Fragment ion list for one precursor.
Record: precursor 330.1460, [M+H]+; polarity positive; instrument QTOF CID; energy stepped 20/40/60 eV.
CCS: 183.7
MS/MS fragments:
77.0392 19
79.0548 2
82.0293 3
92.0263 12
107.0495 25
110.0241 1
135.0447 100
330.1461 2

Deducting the [M+H]+ adduct from the precursor gives 330.1460 - 1.0073 = 329.1387 Da.
10 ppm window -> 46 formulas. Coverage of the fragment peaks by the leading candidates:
C14H20FN3O5 +0.1 ppm, 100%
C17H19N3O4 +3.5 ppm, 100%
C17H20ClN5 -6.1 ppm, 100%
C22H19NO2 -8.7 ppm, 100%
While C17H19N3O4 and C17H20ClN5 explain an equal share of the peaks, the assignment goes to C17H19N3O4 (+3.5 ppm, RDBE 10).
So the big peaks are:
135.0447 C8H7O2+, loss of C9H13N3O2; methylenedioxybenzyl or methoxybenzoyl
107.0495 C7H7O+, loss of C10H13N3O3
82.0293 C4H4NO+, loss of C13H16N2O3
77.0392 C6H5+, loss of C11H15N3O4; phenyl
Matched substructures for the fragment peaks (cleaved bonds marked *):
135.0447 *C(=O)c1cccc(OC)c1
107.0495 *c1cccc(OC)c1
82.0293 *c1conc1C
77.0392 *c1cccc(*)c1
On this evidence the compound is 1-(3-methoxybenzoyl)-4-(3-methyl-1,2-oxazole-4-carbonyl)piperazine (C17H19N3O4), SMILES COc1cccc(C(=O)N2CCN(C(=O)c3conc3C)CC2)c1.
